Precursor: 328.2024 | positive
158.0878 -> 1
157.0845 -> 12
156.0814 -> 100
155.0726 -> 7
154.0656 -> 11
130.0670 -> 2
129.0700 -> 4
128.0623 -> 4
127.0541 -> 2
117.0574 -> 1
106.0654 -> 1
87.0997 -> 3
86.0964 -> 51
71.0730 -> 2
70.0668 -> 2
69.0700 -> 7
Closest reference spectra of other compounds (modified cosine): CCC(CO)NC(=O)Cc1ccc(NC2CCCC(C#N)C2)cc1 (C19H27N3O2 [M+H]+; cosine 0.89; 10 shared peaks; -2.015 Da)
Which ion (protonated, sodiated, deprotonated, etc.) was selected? [M+H]+
Mass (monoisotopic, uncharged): 327.1947
Formulas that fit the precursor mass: C19H25N3O2 (+1.4 ppm), C16H26FN3O3 (-2.1 ppm), C9H23F2N9O2 (+2.6 ppm), C14H26ClN7 (+4.0 ppm); 27 CHNOPSFCl formulas within 10 ppm
Which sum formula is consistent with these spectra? C19H25N3O2
Give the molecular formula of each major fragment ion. 156.0814 C11H10N+, 155.0726 C11H9N+, 154.0656 C11H8N+, 86.0964 C5H12N+, 69.0700 C5H9+
What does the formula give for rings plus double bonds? 9
Proposed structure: CC(=O)NC(C(=O)NCCc1cccc2cccnc12)C(C)(C)C
Any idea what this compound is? (2S)-2-acetamido-3,3-dimethyl-N-[2-(quinolin-8-yl)ethyl]butanamide
MS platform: Bruker timsTOF Pro 2
CE: 60 eV
CCS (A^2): 180.8
